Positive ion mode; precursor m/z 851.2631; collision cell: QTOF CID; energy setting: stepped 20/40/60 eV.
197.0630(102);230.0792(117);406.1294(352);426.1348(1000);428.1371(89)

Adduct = [2M+H]+
Formula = C21H22F3NO3S
Fragments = 230.0792 C11H11F3NO+, 197.0630 C10H13O2S+
Groups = amide, sulfone, benzene ring, trifluoromethyl
Smiles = CCS(=O)(=O)c1ccc(C(C)NC(=O)C2(c3ccc(C(F)(F)F)cc3)CC2)cc1
